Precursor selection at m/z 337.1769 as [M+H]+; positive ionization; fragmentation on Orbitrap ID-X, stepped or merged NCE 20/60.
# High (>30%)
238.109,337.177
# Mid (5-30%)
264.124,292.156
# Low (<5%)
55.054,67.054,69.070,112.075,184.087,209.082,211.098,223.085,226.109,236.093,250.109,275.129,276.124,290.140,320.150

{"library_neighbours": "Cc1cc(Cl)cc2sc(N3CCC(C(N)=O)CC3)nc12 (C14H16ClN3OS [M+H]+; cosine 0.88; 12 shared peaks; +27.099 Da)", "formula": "C18H20N6O", "smiles": "Cc1ccccc1-n1ncc2c(N3CCC(C(N)=O)CC3)ncnc21"}
